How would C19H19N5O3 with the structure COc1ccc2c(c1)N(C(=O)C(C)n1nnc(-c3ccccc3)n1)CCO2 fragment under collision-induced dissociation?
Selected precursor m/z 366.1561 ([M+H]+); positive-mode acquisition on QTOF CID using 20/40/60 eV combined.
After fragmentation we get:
310.1552; 170 | 220.0976; 1000 | 192.1027; 422 | 190.0860; 85 | 189.0781; 111 | 177.0792; 117 | 164.0710; 251 | 162.0920; 555 | 161.0838; 257 | 160.0761; 178 | 150.0564; 88 | 149.0552; 121 | 147.0678; 177 | 146.0645; 135 | 145.0766; 240 | 104.0499; 156
Ion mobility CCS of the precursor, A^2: 189.1
